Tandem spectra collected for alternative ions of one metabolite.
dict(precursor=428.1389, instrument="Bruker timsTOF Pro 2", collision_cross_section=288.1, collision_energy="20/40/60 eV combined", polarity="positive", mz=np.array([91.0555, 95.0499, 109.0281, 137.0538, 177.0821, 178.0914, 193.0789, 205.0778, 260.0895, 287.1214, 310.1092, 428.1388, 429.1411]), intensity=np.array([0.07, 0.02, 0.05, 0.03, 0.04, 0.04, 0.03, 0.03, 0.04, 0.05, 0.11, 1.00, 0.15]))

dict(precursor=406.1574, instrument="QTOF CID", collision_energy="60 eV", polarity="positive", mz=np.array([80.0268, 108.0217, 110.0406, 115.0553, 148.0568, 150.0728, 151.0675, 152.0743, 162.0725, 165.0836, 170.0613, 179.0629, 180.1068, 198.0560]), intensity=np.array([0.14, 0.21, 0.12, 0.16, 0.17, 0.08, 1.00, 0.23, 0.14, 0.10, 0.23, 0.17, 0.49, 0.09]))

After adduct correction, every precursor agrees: 405.1497 from 428.1389 as [M+Na]+, 405.1501 from 406.1574 as [M+H]+.
1. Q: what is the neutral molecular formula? C23H20FN3O3
2. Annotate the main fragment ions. from the [M+H]+ precursor, 180.1068 C10H13FN2+, 179.0629 C9H8FN2O+, 162.0725 C10H9FN+, 151.0675 C8H8FN2+, 148.0568 C9H7FN+
3. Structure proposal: CN1CCCN(C(=O)c2ccc(COc3ccccc3C#N)o2)c2cc(F)ccc21
